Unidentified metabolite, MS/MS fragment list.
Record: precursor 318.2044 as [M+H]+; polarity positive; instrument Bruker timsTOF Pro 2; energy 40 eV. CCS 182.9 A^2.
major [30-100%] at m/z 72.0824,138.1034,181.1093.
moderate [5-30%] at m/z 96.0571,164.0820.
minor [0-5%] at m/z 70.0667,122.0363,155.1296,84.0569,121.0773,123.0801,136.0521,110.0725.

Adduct [M+H]+ -> M = 318.2044 - 1.0073 = 317.1971 Da
formula_candidates=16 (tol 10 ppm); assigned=C15H23N7O; error=+2.3 ppm; rdbe=8
Product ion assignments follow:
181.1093 C8H13N4O+, loss of C7H11N3
164.0820 C8H10N3O+, loss of C7H14N4
138.1034 C7H12N3+, loss of C8H12N4O
96.0571 C4H6N3+, loss of C11H18N4O
72.0824 C4H10N+, loss of C11H14N6O
Fragment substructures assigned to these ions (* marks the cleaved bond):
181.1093 *C(=O)Nc1ccn(CCN(C)C)n1
164.0820 *C(=O)Nc1cc(C2CC2C)n[nH]1
138.1034 *c1ccn(CCN(C)C)n1
96.0571 *Cn1ccc(N*)n1
Compound: CC1CC1c1cc(NC(=O)Nc2ccn(CCN(C)C)n2)[nH]n1; Formula: C15H23N7O
